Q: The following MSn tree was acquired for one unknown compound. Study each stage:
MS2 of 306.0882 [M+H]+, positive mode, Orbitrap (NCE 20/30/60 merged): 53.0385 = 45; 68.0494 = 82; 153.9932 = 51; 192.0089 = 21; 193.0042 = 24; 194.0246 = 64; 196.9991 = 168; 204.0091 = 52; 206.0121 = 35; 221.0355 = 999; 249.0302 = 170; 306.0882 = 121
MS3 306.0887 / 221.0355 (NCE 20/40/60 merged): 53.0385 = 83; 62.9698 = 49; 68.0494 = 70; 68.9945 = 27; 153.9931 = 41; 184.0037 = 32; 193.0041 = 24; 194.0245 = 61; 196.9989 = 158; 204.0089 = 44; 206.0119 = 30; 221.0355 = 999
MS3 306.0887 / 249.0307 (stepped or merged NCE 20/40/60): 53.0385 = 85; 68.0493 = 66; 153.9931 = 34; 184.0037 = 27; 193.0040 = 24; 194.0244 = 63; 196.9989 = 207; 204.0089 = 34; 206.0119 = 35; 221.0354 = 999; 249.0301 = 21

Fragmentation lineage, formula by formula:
C12H15F3N3OS+, minus C4H7NO gives C8H8F3N2S+
C12H15F3N3OS+, minus C3H7N gives C9H8F3N2OS+
Question: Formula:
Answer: C12H14F3N3OS
Question: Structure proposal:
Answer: O=C(NC1CC1)C1CCCN1c1ncc(C(F)(F)F)s1
